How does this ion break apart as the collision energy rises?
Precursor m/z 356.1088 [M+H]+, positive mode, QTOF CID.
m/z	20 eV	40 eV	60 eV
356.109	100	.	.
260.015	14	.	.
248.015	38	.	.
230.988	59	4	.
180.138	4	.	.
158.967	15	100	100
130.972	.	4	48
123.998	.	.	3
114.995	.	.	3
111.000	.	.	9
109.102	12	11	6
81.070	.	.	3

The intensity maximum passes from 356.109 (C17H23ClNO3S+) at low energy to 158.967 (C6H4ClOS+) at high energy.
{"formula": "C17H22ClNO3S", "smiles": "O=S(=O)(CCC(=O)NCCC1=CCCCC1)c1ccc(Cl)cc1"}
